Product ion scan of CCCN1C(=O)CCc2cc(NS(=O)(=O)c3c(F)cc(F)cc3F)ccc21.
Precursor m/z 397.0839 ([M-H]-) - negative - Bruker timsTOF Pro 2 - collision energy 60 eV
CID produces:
241.058 / 999; 111.005 / 412; 305.020 / 208; 131.011 / 204; 269.053 / 197; 240.050 / 92; 228.063 / 71; 126.016 / 69; 268.045 / 69; 90.999 / 56; 333.014 / 55; 214.035 / 50; 255.073 / 29; 215.055 / 28; 249.047 / 24; 255.038 / 21; 221.053 / 21; 243.038 / 21
CCS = 188.5
